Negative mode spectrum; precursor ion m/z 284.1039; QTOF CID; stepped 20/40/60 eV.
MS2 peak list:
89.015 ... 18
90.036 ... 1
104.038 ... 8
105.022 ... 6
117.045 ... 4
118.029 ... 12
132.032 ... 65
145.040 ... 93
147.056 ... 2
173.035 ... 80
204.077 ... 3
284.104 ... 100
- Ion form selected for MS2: [M-H]-
- Empirical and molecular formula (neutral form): C15H15N3O3
- Structure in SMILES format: Cc1ccn(CC(=O)N(C)Cc2ccco2)c(=O)c1C#N
